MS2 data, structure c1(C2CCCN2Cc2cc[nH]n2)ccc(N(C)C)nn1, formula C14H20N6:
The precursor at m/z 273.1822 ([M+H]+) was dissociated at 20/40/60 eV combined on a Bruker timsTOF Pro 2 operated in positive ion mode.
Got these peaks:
70.065;23 "C4H8N+" | 81.045;100 "C4H5N2+" | 94.065;3 | 106.066;3 | 110.071;15 "C5H8N3+" | 120.081;3 | 121.089;3 | 124.087;22 "C6H10N3+" | 133.077;3 "C8H9N2+" | 136.113;3 | 150.103;84 "C8H12N3+" | 164.119;74 "C9H14N3+" | 176.119;26 "C10H14N3+" | 178.134;4 "C10H16N3+" | 193.146;7 "C10H17N4+" | 273.183;70 "C14H21N6+"
